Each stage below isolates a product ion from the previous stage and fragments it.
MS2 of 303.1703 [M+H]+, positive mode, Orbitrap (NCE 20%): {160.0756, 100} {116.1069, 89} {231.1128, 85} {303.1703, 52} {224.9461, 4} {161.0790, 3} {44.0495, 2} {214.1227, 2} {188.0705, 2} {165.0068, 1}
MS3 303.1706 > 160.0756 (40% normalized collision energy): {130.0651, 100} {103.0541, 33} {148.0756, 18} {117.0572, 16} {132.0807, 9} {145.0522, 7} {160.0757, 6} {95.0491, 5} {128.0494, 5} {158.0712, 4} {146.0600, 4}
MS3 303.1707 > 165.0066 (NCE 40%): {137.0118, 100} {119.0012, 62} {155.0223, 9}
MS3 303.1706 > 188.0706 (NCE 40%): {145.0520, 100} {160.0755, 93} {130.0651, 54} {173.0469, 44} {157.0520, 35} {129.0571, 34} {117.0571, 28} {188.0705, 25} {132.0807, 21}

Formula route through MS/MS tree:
C17H23N2O3+ -(C7H13NO2)-> C10H10NO+
C17H23N2O3+ -(C6H13NO)-> C11H10NO2+
- Formula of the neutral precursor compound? C17H22N2O3
- Predicted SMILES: COc1cccc2[nH]cc(CC(=O)N3CCOCC3(C)C)c12
